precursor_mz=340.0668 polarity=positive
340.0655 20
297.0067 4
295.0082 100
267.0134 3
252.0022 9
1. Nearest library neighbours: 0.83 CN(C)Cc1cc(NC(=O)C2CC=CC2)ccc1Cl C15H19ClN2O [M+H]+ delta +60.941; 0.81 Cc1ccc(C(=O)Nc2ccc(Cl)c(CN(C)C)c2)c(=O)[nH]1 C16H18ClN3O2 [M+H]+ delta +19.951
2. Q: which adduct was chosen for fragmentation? [M+H]+
3. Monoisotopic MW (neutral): 339.0582
4. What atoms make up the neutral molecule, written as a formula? C14H18BrN3O2
5. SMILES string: Cc1cc(N2CCC(NC(=O)N(C)C)C2=O)ccc1Br
6. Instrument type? Bruker timsTOF Pro 2
7. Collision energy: 20 eV
8. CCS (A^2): 174.6
